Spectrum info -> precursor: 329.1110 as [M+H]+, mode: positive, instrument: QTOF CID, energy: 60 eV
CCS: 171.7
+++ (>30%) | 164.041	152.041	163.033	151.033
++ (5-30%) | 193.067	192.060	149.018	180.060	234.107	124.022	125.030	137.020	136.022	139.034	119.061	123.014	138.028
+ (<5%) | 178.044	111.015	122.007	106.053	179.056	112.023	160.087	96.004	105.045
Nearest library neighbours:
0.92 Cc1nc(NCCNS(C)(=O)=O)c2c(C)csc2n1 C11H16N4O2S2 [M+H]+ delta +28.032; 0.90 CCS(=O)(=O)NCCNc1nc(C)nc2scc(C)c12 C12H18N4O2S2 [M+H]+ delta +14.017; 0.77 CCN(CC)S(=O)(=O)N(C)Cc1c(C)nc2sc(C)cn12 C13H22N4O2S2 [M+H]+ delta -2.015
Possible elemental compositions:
C14H26Cl2O2S (+2.0 ppm), C13H20N4O2S2 (+2.9 ppm), C12H24O6S2 (+7.0 ppm), C13H23ClFO4P (+9.4 ppm); 71 CHNOPSFCl formulas within 10 ppm
From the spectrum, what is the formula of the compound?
C13H20N4O2S2
Formula, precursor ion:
C13H21N4O2S2+
Fragmentation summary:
192.060 C9H10N3S+; 164.041 C8H8N2S+; 163.033 C8H7N2S+; 151.033 C7H7N2S+; 149.018 C7H5N2S+
Top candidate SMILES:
Cc1nc(NCC(C)(C)CS(N)(=O)=O)c2c(C)csc2n1
